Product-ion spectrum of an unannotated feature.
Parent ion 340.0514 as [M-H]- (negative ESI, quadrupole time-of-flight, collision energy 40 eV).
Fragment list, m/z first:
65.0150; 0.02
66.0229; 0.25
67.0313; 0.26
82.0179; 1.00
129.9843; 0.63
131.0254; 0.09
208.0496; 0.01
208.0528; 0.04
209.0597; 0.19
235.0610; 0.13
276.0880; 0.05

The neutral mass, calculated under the [M-H]- assumption, is 340.0514 + 1.0073 = 341.0587 Da.
Formula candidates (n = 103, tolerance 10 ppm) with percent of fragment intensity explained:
C15H11N5O3S +1.2 ppm, 100%
C12H12FN5O4S -2.1 ppm, 100%
C13H16N3O4PS -3.6 ppm, 100%
Rather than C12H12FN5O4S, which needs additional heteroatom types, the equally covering C15H11N5O3S is selected (+1.2 ppm, RDBE 13).
Going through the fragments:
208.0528 C12H6N3O-, loss of C3H4N2O2S
131.0254 C7H3N2O-, loss of C8H7N3O2S
67.0313 C3H3N2-, loss of C12H7N3O3S
66.0229 C3H2N2-, loss of C12H8N3O3S
Structural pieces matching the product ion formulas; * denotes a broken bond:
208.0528 *Nc1ccc2nc(-c3ccccn3)oc2c1
131.0254 *Nc1ccc2nc(*)oc2c1
67.0313 *c1c[nH]cn1
66.0229 *c1c[nH]cn1
Correct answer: O=S(=O)(Nc1ccc2nc(-c3ccccn3)oc2c1)c1c[nH]cn1 with formula C15H11N5O3S
